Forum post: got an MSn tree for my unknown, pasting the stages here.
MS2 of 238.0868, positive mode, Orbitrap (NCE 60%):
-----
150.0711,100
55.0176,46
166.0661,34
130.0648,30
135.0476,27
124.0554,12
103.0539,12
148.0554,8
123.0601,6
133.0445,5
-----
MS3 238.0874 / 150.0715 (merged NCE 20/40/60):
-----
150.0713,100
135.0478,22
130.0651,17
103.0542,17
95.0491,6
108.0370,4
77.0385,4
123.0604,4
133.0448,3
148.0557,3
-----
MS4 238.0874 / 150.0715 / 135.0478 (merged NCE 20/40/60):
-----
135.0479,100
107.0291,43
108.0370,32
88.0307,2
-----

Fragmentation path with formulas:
C12H13FNO3+, minus C3H4O3 gives C9H9FN+, minus CH3 gives C8H6FN+
adduct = [M+H]+
formula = C12H12FNO3
smiles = O=C(O)CCN1C(=O)CCc2cc(F)ccc21
